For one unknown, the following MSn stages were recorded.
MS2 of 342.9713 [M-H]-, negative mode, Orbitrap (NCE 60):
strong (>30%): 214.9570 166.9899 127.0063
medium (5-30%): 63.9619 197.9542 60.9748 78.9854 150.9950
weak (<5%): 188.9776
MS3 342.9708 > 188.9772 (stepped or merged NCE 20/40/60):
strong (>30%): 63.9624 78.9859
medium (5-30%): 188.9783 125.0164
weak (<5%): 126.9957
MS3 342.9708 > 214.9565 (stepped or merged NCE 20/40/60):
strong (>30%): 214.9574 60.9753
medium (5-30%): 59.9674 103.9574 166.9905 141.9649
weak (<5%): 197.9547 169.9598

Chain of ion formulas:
C13H9Cl2N2O3S- -(C5H5ClN2)-> C8H4ClO3S-
Q: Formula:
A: C13H10Cl2N2O3S
Q: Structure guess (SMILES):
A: O=C(CS(=O)(=O)c1ccc(Cl)cc1)Nc1ccc(Cl)cn1
Q: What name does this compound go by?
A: 2-[(4-chlorophenyl)sulfonyl]-N-(5-chloro-2-pyridinyl)acetamide
